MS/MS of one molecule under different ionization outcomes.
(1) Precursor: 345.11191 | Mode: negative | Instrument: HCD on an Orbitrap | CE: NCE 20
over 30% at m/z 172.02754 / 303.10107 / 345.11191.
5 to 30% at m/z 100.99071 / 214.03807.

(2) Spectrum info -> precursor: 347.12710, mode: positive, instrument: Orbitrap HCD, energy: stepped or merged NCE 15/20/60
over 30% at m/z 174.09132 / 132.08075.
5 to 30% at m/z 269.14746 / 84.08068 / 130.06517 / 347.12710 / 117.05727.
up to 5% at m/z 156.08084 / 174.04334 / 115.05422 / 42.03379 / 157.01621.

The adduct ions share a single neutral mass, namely 346.1192 from 345.11191 as [M-H]-; 346.1198 from 347.12710 as [M+H]+.
Q: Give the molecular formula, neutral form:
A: C17H19ClN4O2
Q: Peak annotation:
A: from the [M-H]- precursor, 303.10107 C15H16ClN4O-; 172.02754 C6H7ClN3O-; 100.99071 C3H2ClN2-
Q: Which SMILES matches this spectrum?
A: CC(=O)N1CCC(NC(=O)CCn2cc(Cl)cn2)c2ccccc21
